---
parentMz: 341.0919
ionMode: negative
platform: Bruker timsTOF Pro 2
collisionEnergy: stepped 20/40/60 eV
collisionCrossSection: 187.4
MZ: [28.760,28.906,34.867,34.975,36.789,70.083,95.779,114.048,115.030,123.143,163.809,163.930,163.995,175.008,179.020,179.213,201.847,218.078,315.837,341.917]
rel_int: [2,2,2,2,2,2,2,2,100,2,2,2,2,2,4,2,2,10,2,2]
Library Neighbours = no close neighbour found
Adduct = [M-H]-
Candidate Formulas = C16H15ClN6O (-1.2 ppm), C12H22O9S (+2.1 ppm), C21H14N2O3 (-3.7 ppm), C12H16FN6O3P (-4.0 ppm); 86 CHNOPSFCl formulas within 10 ppm
Formula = C16H15ClN6O
Smiles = CN(C)c1ccccc1NC(=O)c1ccc(-n2cnnn2)cc1Cl
